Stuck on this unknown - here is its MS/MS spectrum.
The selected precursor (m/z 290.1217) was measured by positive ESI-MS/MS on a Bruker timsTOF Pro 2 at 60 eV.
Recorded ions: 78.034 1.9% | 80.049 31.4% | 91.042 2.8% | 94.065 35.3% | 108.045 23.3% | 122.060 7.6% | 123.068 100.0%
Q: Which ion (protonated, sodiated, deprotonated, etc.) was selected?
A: [M+H]+
Q: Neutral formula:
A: C16H19NO2S
Q: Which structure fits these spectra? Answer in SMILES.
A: Cc1cc(C)cc(CS(=O)Cc2ccn(C)c(=O)c2)c1
